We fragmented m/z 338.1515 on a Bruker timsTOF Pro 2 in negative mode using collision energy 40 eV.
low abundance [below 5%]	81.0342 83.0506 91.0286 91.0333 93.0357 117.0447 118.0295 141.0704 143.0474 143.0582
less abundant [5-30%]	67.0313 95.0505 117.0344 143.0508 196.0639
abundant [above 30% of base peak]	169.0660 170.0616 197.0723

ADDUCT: [M-H]-
FORMULA: C19H21N3O3
FRAGMENTS: 197.0723 C12H9N2O-, 170.0616 C11H8NO-, 67.0313 C3H3N2-
SMILES: O=C(NCC1CCCC1O)c1oc2ccccc2c1Cn1cccn1
NAME: N-{[(1S,2R)-2-hydroxycyclopentyl]methyl}-3-[(1H-pyrazol-1-yl)methyl]-1-benzofuran-2-carboxamide
